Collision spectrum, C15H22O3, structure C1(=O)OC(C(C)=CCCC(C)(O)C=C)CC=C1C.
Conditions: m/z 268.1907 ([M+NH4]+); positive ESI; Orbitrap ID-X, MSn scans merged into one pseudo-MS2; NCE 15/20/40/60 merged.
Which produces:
- 81.070=0.23
- 91.054=0.40
- 93.070=0.26
- 95.086=0.33
- 105.070=0.23
- 129.070=0.26
- 159.117=0.78
- 172.088=0.33
- 187.112=0.56
- 187.148=0.61
- 215.143=1.00
- 233.154=0.90
